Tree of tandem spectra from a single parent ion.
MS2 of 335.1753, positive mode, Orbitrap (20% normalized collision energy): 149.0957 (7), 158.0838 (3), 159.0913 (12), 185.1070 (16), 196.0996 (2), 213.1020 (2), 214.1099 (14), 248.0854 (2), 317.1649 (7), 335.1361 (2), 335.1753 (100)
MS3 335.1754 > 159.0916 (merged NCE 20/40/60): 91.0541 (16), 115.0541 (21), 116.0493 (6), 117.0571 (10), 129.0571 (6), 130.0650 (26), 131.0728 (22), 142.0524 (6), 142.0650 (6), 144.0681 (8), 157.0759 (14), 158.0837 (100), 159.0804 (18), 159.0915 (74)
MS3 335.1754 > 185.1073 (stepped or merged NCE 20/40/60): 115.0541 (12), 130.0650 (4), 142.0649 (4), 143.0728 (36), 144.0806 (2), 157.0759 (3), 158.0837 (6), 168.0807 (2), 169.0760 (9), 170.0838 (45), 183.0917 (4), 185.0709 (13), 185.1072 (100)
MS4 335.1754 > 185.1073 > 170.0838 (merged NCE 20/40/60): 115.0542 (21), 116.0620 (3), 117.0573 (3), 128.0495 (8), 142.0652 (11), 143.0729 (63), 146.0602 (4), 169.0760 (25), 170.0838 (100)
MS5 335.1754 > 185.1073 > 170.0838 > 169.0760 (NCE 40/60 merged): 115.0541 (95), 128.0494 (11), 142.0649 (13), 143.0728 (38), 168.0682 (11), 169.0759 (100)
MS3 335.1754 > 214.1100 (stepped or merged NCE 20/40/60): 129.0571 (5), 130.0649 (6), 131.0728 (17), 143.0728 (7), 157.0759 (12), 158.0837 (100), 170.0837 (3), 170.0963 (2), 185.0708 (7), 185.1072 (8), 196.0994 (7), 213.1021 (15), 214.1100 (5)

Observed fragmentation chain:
C21H23N2O2+ -(C11H12O2)-> C10H11N2+
C21H23N2O2+ -(C9H10O2)-> C12H13N2+ -(CH3)-> C11H10N2+ -(H)-> C11H9N2+
C21H23N2O2+ -(C8H9O)-> C13H14N2O+
ADDUCT: [M+H]+
FORMULA: C21H22N2O2
SMILES: Cc1ccc2cccc(NC(=O)C(C)Oc3ccc(C)c(C)c3)c2n1
